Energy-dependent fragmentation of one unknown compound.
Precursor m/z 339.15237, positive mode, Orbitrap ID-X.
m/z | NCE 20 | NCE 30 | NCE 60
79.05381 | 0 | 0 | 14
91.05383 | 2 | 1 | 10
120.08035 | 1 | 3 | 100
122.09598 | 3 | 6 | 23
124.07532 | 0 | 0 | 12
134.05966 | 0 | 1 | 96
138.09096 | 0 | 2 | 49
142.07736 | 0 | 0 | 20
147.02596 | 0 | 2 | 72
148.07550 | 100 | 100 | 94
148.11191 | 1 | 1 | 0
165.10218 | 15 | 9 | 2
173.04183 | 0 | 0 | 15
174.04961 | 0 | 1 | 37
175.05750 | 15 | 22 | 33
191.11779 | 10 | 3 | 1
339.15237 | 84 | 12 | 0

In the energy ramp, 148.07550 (C9H10NO+) starts as the base peak and 120.08035 (C8H10N+) ends as it.
adduct	[M+H]+
formula	C20H22N2OS
smiles	CC(Cc1csc2ccccc12)NC(=O)c1cccc(N(C)C)c1
name	N-[1-(1-Benzothiophen-3-yl)propan-2-yl]-3-(dimethylamino)benzamide
